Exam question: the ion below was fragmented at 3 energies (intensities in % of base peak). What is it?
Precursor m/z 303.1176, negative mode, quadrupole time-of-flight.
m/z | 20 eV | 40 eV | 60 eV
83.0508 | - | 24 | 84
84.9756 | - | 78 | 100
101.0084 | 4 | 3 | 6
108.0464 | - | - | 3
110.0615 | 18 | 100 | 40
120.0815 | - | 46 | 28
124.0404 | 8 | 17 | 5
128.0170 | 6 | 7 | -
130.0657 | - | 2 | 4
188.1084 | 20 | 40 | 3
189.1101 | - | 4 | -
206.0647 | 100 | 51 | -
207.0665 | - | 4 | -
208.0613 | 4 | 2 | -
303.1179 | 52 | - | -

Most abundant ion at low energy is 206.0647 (C11H12NOS-); at high energy it is 84.9756 (C3HOS-).
Adduct: [M-H]-
Fragments: 206.0647 C11H12NOS-, 188.1084 C12H14NO-, 124.0404 C6H6NO2-, 120.0815 C8H10N-, 110.0615 C6H8NO-, 84.9756 C3HOS-, 83.0508 C5H7O-
Formula: C16H20N2O2S
Smiles: Cc1ccc(NC(=O)C2CSCN2C(=O)C2CC2)c(C)c1
